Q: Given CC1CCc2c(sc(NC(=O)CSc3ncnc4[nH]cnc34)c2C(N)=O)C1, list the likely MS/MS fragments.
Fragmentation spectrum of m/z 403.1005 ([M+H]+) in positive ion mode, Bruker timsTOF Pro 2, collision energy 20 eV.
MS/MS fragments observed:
tall [>30%]: 193.019 [C7H5N4OS+],368.064 [C17H14N5OS2+],386.075 [C17H16N5O2S2+]
medium [5-30%]: 220.043 [C11H10NO2S+],370.062,385.090 [C17H17N6OS2+],388.072,403.102 [C17H19N6O2S2+]
short [<5%]: 194.064 [C10H12NOS+],195.014,209.092
